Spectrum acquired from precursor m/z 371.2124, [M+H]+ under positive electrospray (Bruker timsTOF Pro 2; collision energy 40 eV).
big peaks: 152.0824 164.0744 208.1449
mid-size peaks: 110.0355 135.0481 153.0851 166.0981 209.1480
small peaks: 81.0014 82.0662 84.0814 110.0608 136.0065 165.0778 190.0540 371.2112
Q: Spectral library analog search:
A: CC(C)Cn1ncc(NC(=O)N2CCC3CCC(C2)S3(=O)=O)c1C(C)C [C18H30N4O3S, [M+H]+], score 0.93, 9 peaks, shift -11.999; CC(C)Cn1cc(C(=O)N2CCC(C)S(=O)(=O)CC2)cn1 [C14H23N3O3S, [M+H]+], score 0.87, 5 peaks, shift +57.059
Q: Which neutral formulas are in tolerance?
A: C14H29ClF2N6O (-2.2 ppm), C15H24F2N8O (+2.7 ppm), C17H30N4O3S (+3.4 ppm), C16H33Cl2FN4 (-4.1 ppm), C14H26N8O4 (-7.0 ppm); 49 CHNOPSFCl formulas within 10 ppm
Q: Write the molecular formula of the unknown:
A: C17H30N4O3S
Q: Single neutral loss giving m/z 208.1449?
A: C6H13NO2S
Q: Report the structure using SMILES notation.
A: CC(C)Cn1ncc(NC(=O)N2CCS(=O)(=O)CC(C)C2)c1C(C)C
